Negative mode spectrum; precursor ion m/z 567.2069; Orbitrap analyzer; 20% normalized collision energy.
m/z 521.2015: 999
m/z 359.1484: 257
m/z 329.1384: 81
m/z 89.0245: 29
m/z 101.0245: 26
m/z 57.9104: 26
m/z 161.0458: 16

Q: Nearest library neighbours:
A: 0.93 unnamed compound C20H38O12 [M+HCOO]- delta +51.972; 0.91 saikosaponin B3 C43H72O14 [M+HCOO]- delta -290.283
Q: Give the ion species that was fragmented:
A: [M+HCOO]-
Q: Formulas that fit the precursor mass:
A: C19H37ClF2N4O6S (-0.7 ppm), C26H36ClF4O2P (+1.8 ppm), C25H33Cl2FN6O (+1.9 ppm), C26H34O11 (-2.7 ppm), C22H39Cl2F3N2O2S (+4.9 ppm); 202 CHNOPSFCl formulas within 5 ppm
Q: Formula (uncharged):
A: C26H34O11
Q: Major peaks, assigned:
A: 521.2015 C26H33O11-, 359.1484 C20H23O6-, 329.1384 C19H21O5-
Q: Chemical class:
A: Lignans, neolignans and related compounds / Lignan glycosides
Q: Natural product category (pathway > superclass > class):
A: Shikimates and Phenylpropanoids > Lignans
Q: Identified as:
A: Isolariciresinol 9'-O-glucoside
Q: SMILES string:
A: COc1cc(C2c3cc(O)c(OC)cc3CC(CO)C2COC2OC(CO)C(O)C(O)C2O)ccc1O
